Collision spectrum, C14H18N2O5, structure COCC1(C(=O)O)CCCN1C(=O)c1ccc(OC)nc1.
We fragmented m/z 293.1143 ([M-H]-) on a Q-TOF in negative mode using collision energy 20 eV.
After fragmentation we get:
mass/charge:
82.067,185.072,202.074,215.082,217.098,293.114
Rel. Int.:
0.118,0.695,0.023,0.139,1.000,0.125
assignment:
C5H8N-,C11H9N2O-,-,C12H11N2O2-,C12H13N2O2-,C14H17N2O5-
CCS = 167.7
